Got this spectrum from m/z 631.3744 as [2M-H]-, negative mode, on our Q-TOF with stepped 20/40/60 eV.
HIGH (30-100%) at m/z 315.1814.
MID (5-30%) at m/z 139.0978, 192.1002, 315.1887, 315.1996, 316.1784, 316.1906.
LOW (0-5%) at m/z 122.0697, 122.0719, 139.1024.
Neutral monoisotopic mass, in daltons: 316.1899
What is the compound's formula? C17H24N4O2
Any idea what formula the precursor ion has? C34H47N8O4-
Fragmentation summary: 315.1814 C17H23N4O2-; 139.0978 C6H11N4-; 122.0719 C6H8N3-
Record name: 3-(3-methoxyphenyl)-N-[1-(3-methyl-1H-1,2,4-triazol-5-yl)propyl]butanamide
In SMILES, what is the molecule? CCC(NC(=O)CC(C)c1cccc(OC)c1)c1nc(C)n[nH]1
